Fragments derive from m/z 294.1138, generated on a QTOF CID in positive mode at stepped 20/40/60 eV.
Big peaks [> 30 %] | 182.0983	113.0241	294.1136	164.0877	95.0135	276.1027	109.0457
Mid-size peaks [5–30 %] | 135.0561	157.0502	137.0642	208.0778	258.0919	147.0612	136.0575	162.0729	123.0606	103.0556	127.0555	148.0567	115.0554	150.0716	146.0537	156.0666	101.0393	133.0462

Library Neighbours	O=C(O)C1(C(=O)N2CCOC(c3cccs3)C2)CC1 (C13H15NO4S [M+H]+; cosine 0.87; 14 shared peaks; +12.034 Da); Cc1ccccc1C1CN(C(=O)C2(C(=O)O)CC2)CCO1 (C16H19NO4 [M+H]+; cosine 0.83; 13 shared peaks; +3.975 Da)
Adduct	[M+H]+
Formula	C15H16FNO4
Fragments	276.1027 C15H15FNO3+; 182.0983 C10H13FNO+; 164.0877 C10H11FN+; 157.0502 C7H9O4+; 109.0457 C7H6F+
Diagnostic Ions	109.0457 = fluorobenzyl
Groups	carboxylic acid; amide; benzene ring; morpholine; aryl fluoride
Smiles	O=C(O)C1(C(=O)N2CCOC(c3ccc(F)cc3)C2)CC1
